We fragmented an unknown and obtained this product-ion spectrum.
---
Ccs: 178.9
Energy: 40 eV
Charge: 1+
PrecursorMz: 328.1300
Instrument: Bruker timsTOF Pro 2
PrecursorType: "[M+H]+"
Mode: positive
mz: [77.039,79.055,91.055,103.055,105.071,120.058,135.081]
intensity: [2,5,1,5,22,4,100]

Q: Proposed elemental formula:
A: C17H17N3O4
Q: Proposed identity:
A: N-{[5-(furan-2-yl)-1,2,4-oxadiazol-3-yl]methyl}-2-(4-methoxyphenyl)propanamide
Q: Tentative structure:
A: c1ccc(-c2nc(CNC(=O)C(C)c3ccc(OC)cc3)no2)o1
